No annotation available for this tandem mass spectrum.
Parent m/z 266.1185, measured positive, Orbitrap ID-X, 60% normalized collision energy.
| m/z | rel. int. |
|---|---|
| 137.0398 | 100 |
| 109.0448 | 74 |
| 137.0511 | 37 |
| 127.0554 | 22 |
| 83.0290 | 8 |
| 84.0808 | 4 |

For [M+H]+ the neutral molecule weighs 266.1185 - 1.0073 = 265.1112.
There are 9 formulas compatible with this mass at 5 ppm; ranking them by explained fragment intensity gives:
C14H16FNO3 -0.7 ppm, 85%
C8H17FN5O2P +3.1 ppm, 44%
C7H16FN7OS -3.3 ppm, 44%
C12H18F3NS +0.1 ppm, 35%
C9H17ClFN5O +2.5 ppm, 14%
Fragments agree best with C14H16FNO3, which has 7 rings plus double bonds and a -0.7 ppm error.
Main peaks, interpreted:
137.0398 C8H6FO+, loss of C6H11NO2
109.0448 C7H6F+, loss of C7H11NO3; fluorobenzyl
84.0808 C5H10N+, loss of C9H7FO3
Annotation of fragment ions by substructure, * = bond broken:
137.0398 *C(=O)c1ccc(C)c(F)c1
109.0448 *c1ccc(C)c(F)c1
84.0808 *N1CCC(*)(C)C1
The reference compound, Cc1ccc(C(=O)N2CCC(C)(C(=O)O)C2)cc1F, has the formula C14H16FNO3.
